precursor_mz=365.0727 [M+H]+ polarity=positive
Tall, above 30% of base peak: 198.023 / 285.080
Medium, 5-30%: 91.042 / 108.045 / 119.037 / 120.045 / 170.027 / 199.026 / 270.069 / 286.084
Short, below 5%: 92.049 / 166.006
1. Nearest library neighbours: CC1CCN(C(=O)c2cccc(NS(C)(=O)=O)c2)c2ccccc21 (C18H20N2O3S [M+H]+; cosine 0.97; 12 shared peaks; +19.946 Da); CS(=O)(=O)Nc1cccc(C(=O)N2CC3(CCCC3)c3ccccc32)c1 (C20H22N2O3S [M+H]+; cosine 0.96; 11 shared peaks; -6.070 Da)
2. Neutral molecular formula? C17H17ClN2O3S
3. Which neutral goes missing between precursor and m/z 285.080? CH4O2S
4. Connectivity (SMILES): CS(=O)(=O)Nc1cccc(C(=O)N2CCCc3cc(Cl)ccc32)c1
5. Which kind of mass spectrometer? Bruker timsTOF Pro 2
6. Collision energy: 40 eV
7. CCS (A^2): 177.3
